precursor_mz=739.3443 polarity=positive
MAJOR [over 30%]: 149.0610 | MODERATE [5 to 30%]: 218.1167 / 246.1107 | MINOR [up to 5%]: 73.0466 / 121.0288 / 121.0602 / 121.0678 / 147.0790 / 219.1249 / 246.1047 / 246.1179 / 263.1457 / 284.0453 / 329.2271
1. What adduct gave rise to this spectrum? [2M+H]+
2. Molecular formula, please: C20H23N3O4
3. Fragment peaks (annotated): 246.1107 C14H16NO3+; 218.1167 C13H16NO2+; 149.0610 C9H9O2+
4. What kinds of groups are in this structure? amide, benzene ring, pyridine, pyrrolidine
5. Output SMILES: CCOc1ccccc1C(=O)N1CCCC1C(=O)NCc1ccc(O)nc1
6. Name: 1-(2-ethoxybenzoyl)-N-[(6-hydroxypyridin-3-yl)methyl]pyrrolidine-2-carboxamide
7. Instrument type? Bruker timsTOF Pro 2
8. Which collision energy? 60 eV
9. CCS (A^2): 254.5
